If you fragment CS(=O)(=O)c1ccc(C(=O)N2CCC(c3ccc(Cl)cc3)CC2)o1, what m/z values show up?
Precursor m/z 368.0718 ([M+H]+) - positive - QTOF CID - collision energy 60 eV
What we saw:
MAJOR (>30%): m/z 172.9911 [C6H5O4S+], 111.0081
MODERATE (5-30%): m/z 144.0937 [C11H12+], 129.0701 [C10H9+], 128.0623 [C10H8+], 125.0158 [C7H6Cl+], 116.0620 [C9H8+], 115.0545 [C9H7+], 82.0051
MINOR (<5%): m/z 151.0318 [C9H8Cl+], 99.0081
Collision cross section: 193.4
